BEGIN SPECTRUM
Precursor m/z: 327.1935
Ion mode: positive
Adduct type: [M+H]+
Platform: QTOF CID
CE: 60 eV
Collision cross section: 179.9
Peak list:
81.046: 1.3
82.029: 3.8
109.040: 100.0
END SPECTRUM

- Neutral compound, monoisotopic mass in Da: 326.1855
- Neutral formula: C17H22N6O
- Precursor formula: C17H23N6O+
- Label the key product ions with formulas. 109.040 C5H5N2O+
- double_bond_equivalents: 10
- Which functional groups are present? amide, pyrrolidine, pyrazole
- Give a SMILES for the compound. Cn1cc(C(=O)N2CC(c3nc(C4CC4)n[nH]3)C(C3CC3)C2)cn1
